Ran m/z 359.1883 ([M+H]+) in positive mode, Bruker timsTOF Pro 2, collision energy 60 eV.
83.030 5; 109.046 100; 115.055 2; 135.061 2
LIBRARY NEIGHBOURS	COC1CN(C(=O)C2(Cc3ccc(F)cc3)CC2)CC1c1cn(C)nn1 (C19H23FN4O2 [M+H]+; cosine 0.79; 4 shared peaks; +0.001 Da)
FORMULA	C19H23FN4O2
FRAGMENTS	109.046 C7H6F+
SMILES	C1(OC)CN(C(=O)C2(Cc3cccc(F)c3)CCC2)CC1c1c[nH]nn1
